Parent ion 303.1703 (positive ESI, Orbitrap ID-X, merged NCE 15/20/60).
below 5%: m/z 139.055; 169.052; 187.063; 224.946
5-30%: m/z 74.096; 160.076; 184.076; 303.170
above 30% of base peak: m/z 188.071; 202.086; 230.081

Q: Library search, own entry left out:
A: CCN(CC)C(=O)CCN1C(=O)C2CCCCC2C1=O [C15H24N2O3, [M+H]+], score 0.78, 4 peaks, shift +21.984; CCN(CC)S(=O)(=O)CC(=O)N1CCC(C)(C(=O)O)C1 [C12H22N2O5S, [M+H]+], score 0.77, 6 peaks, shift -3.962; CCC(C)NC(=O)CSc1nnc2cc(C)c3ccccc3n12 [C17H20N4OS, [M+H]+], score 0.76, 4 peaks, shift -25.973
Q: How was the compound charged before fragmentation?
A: [M+H]+
Q: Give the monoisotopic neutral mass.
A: 302.1630
Q: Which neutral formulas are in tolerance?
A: C17H22N2O3 (-0.1 ppm), C14H26ClF3O (+2.0 ppm), C10H22N8OS (-2.3 ppm); 12 CHNOPSFCl formulas within 5 ppm
Q: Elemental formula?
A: C17H22N2O3
Q: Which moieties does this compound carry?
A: amide; methoxy; benzene ring; pyridine
Q: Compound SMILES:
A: CCCN(C)C(=O)CCc1cc2cc(OC)ccc2[nH]c1=O
